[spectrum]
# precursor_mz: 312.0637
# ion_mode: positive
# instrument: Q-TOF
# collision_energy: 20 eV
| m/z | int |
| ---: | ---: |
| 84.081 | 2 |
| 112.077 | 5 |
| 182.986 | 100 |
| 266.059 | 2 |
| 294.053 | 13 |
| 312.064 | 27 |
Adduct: [M+H]+
Candidate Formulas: C14H14ClNO5 (+1.2 ppm), C15H18ClNS2 (-1.6 ppm), C11H15ClFNO6 (-2.5 ppm), C10H12F3N3O3S (+4.1 ppm); 69 CHNOPSFCl formulas within 10 ppm
Formula: C14H14ClNO5
Smiles: O=C(O)C1CCCN(C(=O)c2cc(Cl)c3c(c2)OCO3)C1
